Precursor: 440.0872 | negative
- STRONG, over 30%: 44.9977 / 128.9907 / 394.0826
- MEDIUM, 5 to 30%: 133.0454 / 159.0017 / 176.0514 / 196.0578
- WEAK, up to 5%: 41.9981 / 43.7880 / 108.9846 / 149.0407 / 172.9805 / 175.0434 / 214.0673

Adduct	[M+HCOO]-
Candidate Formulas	C23H16ClF2NO (+0.4 ppm), C11H13F4N9OS (-2.5 ppm), C20H17ClF3NO2 (-2.5 ppm), C19H23ClNO2PS (+3.6 ppm); 88 CHNOPSFCl formulas within 5 ppm
Formula	C20H17ClF3NO2
Fragments	394.0826 C20H16ClF3NO2-, 196.0578 C10H8F2NO-, 128.9907 C6H3ClF-
Diagnostic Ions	41.9981 = cyanate
Rdbe	11
Smiles	O=C(NC1CCOC1c1ccc(Cl)c(F)c1)C1CC1c1c(F)cccc1F
Instrument	Orbitrap ID-X, MSn scans merged into one pseudo-MS2
Collision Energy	merged NCE 15/20/40/60
